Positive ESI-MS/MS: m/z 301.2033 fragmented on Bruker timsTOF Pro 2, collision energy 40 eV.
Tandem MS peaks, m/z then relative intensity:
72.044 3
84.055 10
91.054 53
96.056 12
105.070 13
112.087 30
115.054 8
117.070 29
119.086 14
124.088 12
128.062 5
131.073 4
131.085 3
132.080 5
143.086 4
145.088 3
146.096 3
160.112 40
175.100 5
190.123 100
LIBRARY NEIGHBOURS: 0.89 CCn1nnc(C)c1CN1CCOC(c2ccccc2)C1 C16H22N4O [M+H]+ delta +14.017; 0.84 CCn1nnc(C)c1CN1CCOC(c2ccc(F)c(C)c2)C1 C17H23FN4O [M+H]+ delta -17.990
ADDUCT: [M+H]+
NEUTRAL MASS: 300.1950
FORMULA: C17H24N4O
FRAGMENTS: 190.123 C12H16NO+; 160.112 C11H14N+; 124.088 C6H10N3+; 119.086 C9H11+; 117.070 C9H9+; 112.087 C5H10N3+; 105.070 C8H9+; 91.054 C7H7+
GROUPS: tertiary amine; benzene ring; morpholine
SMILES: CCn1nnc(C)c1CN1CCOC(C)(c2ccccc2)C1
NAME: 4-[(1-ethyl-4-methyl-1H-1,2,3-triazol-5-yl)methyl]-2-methyl-2-phenylmorpholine
